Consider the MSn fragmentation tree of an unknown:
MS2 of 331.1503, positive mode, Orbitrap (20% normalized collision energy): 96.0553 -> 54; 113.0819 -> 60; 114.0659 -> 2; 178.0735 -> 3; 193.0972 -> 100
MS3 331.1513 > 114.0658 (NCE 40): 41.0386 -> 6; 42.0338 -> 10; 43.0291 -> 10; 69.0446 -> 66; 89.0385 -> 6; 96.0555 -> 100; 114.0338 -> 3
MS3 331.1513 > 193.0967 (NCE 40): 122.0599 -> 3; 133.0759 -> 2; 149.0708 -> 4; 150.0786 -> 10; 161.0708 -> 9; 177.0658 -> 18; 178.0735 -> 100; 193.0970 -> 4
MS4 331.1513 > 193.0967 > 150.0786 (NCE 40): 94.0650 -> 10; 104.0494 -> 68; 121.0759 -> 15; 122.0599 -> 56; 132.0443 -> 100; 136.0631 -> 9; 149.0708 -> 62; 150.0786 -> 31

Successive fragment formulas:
C15H19N6O3+ -(C5H6N4O)-> C10H13N2O2+ -(C2H3O)-> C8H10N2O+
{"adduct": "[M+H]+", "formula": "C15H18N6O3", "smiles": "COc1cc2c(cc1NC(=O)NCc1cnn(C)n1)NC(=O)CC2"}
